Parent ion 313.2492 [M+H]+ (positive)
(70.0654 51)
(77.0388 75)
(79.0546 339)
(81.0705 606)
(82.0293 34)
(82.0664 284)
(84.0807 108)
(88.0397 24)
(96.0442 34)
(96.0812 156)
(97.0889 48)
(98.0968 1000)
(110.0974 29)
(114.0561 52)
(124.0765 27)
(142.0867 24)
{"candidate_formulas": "C17H32N2O3 (+2.0 ppm), C10H29FN8O2 (+7.0 ppm), C12H30F2N6O (-9.6 ppm), C15H31F3N2O (+9.8 ppm); 6 CHNOPSFCl formulas within 10 ppm", "formula": "C17H32N2O3", "fragments": "114.0561 C5H8NO2+; 98.0968 C6H12N+; 96.0812 C6H10N+; 84.0807 C5H10N+; 82.0664 C5H8N+; 81.0705 C6H9+; 79.0546 C6H7+; 77.0388 C6H5+", "diagnostic_ions": "84.0807 = tetrahydropyridinium (piperidine type)", "smiles": "COC1CN(C(=O)NC2CCC(OC(C)C)CC2)CCC1C", "instrument": "Bruker timsTOF Pro 2", "collision_energy": "60 eV", "ccs": "177.8"}
